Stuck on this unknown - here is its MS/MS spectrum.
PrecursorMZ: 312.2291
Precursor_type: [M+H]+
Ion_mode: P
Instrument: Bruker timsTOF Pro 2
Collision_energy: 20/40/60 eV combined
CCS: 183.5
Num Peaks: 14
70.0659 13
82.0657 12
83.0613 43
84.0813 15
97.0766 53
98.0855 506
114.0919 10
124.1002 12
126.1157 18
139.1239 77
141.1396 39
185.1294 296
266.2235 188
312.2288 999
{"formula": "C16H29N3O3", "smiles": "CCC(C(=O)O)N1CCN(CC(=O)NC2CCCCC2)CC1"}
